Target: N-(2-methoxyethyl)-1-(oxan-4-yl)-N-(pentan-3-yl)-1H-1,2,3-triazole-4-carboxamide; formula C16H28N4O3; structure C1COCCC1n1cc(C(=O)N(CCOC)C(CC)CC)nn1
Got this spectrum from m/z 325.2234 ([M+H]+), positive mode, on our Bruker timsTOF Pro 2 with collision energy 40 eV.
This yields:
(83.0493 132) C5H7O+,(85.0651 265) C5H9O+,(94.0652 223) C6H8N+,(96.0196 90) C3H2N3O+,(111.0558 999),(112.0760 94) C6H10NO+,(122.0605 110) C7H8NO+,(123.0561 231) C6H7N2O+,(128.0582 99),(139.0619 542) C5H7N4O+,(156.1019 76) C8H14NO2+,(167.0816 91),(180.0775 120) C8H10N3O2+,(212.1164 212),(223.1198 451) C10H15N4O2+,(253.1554 105)
